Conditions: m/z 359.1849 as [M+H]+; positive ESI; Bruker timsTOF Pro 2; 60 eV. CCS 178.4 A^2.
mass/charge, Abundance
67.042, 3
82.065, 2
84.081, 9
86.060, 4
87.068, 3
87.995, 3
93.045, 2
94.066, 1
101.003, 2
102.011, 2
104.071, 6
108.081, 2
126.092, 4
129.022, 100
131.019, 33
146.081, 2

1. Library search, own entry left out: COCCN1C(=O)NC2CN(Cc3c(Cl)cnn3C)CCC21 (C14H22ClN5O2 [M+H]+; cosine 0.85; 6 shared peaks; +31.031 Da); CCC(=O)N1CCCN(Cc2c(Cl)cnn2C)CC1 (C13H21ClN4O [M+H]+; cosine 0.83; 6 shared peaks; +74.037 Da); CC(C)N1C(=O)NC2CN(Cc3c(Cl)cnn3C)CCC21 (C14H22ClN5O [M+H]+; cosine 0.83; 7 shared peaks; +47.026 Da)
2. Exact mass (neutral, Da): 358.1772
3. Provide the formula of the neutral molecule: C16H27ClN4O3
4. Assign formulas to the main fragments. 129.022 C5H6ClN2+, 126.092 C7H12NO+, 104.071 C4H10NO2+, 86.060 C4H8NO+, 84.081 C5H10N+
5. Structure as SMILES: CC1(C)CN(Cc2c(Cl)cnn2C)CC(COCC(=O)N(C)C)O1
6. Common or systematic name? 2-({4-[(4-chloro-1-methyl-1H-pyrazol-5-yl)methyl]-6,6-dimethylmorpholin-2-yl}methoxy)-N,N-dimethylacetamide
